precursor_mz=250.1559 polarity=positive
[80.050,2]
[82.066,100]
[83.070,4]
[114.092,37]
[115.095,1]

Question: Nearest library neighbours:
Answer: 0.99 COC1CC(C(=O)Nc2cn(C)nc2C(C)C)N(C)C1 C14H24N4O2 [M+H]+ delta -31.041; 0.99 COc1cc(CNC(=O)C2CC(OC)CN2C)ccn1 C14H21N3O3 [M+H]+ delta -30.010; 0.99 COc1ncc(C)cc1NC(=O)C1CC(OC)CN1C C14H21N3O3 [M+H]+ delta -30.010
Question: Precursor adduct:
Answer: [M+H]+
Question: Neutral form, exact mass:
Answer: 249.1477
Question: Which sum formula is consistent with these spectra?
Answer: C13H19N3O2
Question: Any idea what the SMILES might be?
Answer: COC1CC(C(=O)NCc2cccnc2)N(C)C1
Question: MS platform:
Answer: Bruker timsTOF Pro 2
Question: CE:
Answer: 40 eV
